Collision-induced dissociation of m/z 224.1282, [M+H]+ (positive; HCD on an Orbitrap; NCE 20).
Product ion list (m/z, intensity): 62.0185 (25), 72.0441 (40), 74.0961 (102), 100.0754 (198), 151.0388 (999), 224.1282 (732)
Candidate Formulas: C12H17NO3 (+0.4 ppm), C10H19F2NS (+1.3 ppm), C7H18ClN5O (+4.2 ppm), C6H18N5O2P (+5.0 ppm); 5 CHNOPSFCl formulas within 5 ppm
Formula: C12H17NO3
Fragments: 151.0388 C8H7O3+; 100.0754 C5H10NO+; 74.0961 C4H12N+
Neutral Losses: C4H11N (diethylamine) to 151.0388
Class: Phenols / Methoxyphenols
Groups: amide; phenol; methoxy; benzene ring
Smiles: CCN(CC)C(=O)c1ccc(O)c(OC)c1
Name: Ethamivan
